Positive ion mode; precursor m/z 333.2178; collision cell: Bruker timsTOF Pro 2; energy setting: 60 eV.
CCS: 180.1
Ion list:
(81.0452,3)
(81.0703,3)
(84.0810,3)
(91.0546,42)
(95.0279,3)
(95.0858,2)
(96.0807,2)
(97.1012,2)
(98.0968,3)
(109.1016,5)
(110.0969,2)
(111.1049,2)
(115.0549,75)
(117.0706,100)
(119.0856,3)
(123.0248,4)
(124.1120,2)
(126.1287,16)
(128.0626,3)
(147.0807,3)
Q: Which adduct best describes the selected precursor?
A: [M+H]+
Q: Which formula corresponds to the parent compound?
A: C19H28N2O3
Q: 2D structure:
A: c1(CNC(=O)N2CCC(O)CC(C)(C)C2)cccc2c1CCOC2
